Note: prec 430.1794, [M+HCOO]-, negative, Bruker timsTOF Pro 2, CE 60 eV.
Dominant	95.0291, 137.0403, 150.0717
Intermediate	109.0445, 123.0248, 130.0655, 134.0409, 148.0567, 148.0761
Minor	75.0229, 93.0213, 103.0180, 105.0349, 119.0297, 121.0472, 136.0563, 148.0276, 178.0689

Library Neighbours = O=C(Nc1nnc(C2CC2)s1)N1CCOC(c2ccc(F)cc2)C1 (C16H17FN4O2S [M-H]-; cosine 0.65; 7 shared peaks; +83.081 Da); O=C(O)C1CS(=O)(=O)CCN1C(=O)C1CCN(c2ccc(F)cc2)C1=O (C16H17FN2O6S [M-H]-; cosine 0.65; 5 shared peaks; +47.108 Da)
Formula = C21H24FN3O3
Fragments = 150.0717 C9H9FN-, 148.0761 C9H10NO-, 148.0567 C9H7FN-, 137.0403 C8H6FO-, 134.0409 C8H5FN-, 130.0655 C9H8N-, 109.0445 C7H6F-, 95.0291 C6H4F-
Smiles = O=C(NCc1ccnc(OCC2CC2)c1)N1CCOC(c2cccc(F)c2)C1
